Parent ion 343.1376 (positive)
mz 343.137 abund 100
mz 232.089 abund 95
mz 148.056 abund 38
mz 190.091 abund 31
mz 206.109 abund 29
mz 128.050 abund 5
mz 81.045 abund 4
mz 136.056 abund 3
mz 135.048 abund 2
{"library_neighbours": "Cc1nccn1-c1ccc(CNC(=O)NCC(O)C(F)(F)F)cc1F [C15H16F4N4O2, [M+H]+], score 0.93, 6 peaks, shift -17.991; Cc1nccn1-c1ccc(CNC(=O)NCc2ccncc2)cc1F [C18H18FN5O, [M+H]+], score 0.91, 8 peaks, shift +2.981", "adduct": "[M+H]+", "candidate_formulas": "C7H19ClF4N8O (-0.9 ppm), C18H16F2N4O (+3.2 ppm), C10H18N10O2S (-9.3 ppm), C12H21ClF2N4O3 (+9.6 ppm); 66 CHNOPSFCl formulas within 10 ppm", "formula": "C18H16F2N4O", "smiles": "Cc1nccn1-c1ccc(CNC(=O)Nc2ccccc2F)cc1F", "instrument": "Bruker timsTOF Pro 2", "collision_energy": "20/40/60 eV combined", "ccs": "187.4"}
